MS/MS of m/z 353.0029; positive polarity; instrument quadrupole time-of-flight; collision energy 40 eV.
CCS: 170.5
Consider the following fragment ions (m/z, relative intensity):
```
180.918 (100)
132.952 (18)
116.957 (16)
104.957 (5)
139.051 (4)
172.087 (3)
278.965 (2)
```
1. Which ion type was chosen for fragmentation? [M+H]+
2. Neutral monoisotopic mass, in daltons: 351.9954
3. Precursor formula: C11H14ClN2O5S2+
4. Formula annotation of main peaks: 180.918 C4H2ClO2S2+; 139.051 C6H7N2O2+; 116.957 C4H2ClS+
5. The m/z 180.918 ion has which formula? C4H2ClO2S2+
6. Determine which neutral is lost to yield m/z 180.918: C7H12N2O3
7. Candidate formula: C11H13ClN2O5S2
8. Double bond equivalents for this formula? 6
9. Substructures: ester, lactam, methoxy, sulfonamide, piperazine, thiophene, aryl chloride
10. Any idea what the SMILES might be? COC(=O)CC1C(=O)NCCN1S(=O)(=O)c1ccc(Cl)s1
